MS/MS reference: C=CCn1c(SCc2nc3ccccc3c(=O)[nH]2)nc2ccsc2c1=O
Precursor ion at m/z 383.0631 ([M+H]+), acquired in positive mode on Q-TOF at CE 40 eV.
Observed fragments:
- 191.0275 [100] C9H7N2OS+
- 205.0432 [19]
- 309.0451 [18]
- 147.0553 [16] C8H7N2O+
- 190.0207 [13] C9H6N2OS+
- 193.0437 [13] C9H9N2OS+
- 335.0609 [13]
- 153.0125 [12] C6H5N2OS+
- 159.0556 [11] C9H7N2O+
- 342.0226 [11] C15H10N4O2S2+
- 132.0439 [10]
- 203.0278 [10]
- 310.0503 [9]
- 129.0447 [9] C8H5N2+
- 197.0712 [7]
- 160.0639 [7] C9H8N2O+
- 198.0778 [7]
- 199.0868 [6]
- 120.0439 [6]
- 185.0702 [5]
CCS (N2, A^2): 184.8
